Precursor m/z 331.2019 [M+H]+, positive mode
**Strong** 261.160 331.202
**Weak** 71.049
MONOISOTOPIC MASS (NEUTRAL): 330.1943. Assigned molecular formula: C19H26N2O3. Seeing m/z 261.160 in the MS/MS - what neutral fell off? C4H6O. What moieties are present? amide, pyridine, piperidine. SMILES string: C1CN(C(=O)c2ccnc(OC3CCOC3)c2)CCC12CCCC2. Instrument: Bruker timsTOF Pro 2. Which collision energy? 20 eV. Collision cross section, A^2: 188.4.
